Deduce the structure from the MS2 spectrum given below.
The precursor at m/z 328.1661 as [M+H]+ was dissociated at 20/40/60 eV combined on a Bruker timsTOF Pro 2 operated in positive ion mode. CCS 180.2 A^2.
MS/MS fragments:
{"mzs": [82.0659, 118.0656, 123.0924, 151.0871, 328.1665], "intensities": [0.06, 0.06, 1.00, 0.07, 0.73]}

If [M+H]+ is correct, the neutral compound is 328.1661 - 1.0073 = 327.1588 Da.
formula_candidates=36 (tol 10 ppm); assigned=C18H21N3O3; error=+1.6 ppm; rdbe=10
Key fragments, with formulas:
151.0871 C8H11N2O+, loss of C10H11NO2
123.0924 C7H11N2+, loss of C11H11NO3
118.0656 C8H8N+, loss of C10H14N2O3
With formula C18H21N3O3, the structure that explains the spectrum is Cc1nn(C)c(C)c1CC(=O)N1CC(CC(=O)O)c2ccccc21.
